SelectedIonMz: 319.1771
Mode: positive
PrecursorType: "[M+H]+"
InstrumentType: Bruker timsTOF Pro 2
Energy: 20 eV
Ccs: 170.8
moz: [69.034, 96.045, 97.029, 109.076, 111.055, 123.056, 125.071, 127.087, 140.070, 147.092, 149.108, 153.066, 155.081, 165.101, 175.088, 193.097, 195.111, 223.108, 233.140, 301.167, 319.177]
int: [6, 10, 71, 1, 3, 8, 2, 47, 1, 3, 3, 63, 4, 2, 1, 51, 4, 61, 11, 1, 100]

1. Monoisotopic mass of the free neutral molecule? 318.1692
2. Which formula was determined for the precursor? C16H23N4O3+
3. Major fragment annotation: 223.108 C11H15N2O3+; 193.097 C10H13N2O2+; 153.066 C7H9N2O2+; 127.087 C6H11N2O+; 97.029 C5H5O2+
4. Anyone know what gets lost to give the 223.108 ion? C5H8N2
5. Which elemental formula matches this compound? C16H22N4O3
6. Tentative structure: CCn1nccc1C1OCCC1C(=O)N(C)Cc1cc(C)on1
7. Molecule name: (2R,3R)-2-(1-ethyl-1H-pyrazol-5-yl)-N-methyl-N-[(5-methyl-1,2-oxazol-3-yl)methyl]oxolane-3-carboxamide
